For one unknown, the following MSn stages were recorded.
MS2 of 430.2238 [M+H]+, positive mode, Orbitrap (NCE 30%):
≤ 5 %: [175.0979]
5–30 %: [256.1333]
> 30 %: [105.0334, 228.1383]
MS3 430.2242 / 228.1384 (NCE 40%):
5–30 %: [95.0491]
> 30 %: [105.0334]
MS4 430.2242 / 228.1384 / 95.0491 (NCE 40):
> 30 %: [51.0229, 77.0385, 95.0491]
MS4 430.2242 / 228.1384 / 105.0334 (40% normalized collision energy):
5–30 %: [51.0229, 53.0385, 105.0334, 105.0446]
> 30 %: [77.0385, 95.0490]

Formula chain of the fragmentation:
C25H28N5O2+, minus C10H10N4O gives C15H18NO+, minus C8H13N gives C7H5O+
Proposed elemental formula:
C25H27N5O2
Compound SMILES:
Cn1cnnc1-c1cccc(NC(=O)C2CC3CCCCC3N2C(=O)c2ccccc2)c1
